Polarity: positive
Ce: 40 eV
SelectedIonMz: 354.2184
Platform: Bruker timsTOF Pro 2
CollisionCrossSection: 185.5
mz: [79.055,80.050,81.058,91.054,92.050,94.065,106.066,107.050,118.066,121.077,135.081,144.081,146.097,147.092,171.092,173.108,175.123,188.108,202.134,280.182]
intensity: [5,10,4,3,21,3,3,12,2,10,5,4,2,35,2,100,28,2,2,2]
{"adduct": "[M+H]+", "neutral_mass": "353.2103", "precursor_ion": "C21H28N3O2+", "fragments": "175.123 C11H15N2+, 173.108 C11H13N2+, 147.092 C9H11N2+", "formula": "C21H27N3O2", "rdbe": "10", "groups": "amide; tertiary amine; benzene ring; pyridine; piperidine", "smiles": "CCOC(C(=O)NC1CCN(Cc2ccncc2)CC1)c1ccccc1"}
